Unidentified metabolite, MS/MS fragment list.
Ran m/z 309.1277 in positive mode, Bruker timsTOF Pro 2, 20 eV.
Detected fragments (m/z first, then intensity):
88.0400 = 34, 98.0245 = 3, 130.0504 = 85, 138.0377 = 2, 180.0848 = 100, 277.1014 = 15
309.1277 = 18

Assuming [M+H]+, what neutral mass results? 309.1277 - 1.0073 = 308.1204 Da.
Elemental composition C15H20N2O3S (+3.1 ppm, RDBE 7), picked from 42 formulas within 10 ppm.
Going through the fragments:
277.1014 C14H17N2O2S+, loss of methanol (CH4O)
180.0848 C10H14NS+, loss of C5H7NO3
130.0504 C5H8NO3+, loss of C10H13NS
98.0245 C4H4NO2+, loss of C11H17NOS
88.0400 C3H6NO2+, loss of C12H15NOS
Compound: methyl N-[3-(2-methyl-2,3,4,5-tetrahydro-1,5-benzothiazepin-5-yl)-3-oxopropyl]carbamate. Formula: C15H20N2O3S. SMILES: C(=O)(CCNC(=O)OC)N1CCC(C)Sc2ccccc21.
